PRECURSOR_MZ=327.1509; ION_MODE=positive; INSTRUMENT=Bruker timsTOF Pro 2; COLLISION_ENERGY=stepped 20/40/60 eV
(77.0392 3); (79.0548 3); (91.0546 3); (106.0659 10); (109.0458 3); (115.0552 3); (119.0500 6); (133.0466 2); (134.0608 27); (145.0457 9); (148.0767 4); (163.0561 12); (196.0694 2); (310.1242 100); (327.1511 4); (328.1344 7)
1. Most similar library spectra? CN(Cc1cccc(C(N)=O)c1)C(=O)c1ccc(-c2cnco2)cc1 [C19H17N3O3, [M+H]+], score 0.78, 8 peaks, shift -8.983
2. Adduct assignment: [M+H]+
3. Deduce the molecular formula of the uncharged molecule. C19H19FN2O2
4. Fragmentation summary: 310.1242 C19H17FNO2+; 163.0561 C10H8FO+; 145.0457 C10H6F+; 109.0458 C7H6F+; 79.0548 C6H7+
5. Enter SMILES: CN(Cc1cccc(C(N)=O)c1)C(=O)C1CC1c1ccccc1F
